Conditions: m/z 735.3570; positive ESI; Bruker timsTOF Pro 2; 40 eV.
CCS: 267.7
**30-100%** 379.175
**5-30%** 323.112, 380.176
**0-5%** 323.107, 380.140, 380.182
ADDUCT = [2M+Na]+
FORMULA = C19H24N4O3
FRAGMENTS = 379.175 C19H24N4NaO3+; 323.112 C15H16N4NaO3+
SMILES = Cc1c(C(=O)Nc2cccc(CN3CCOC3=O)c2)cnn1C(C)(C)C
NAME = 1-tert-butyl-5-methyl-N-{3-[(2-oxo-1,3-oxazolidin-3-yl)methyl]phenyl}-1H-pyrazole-4-carboxamide
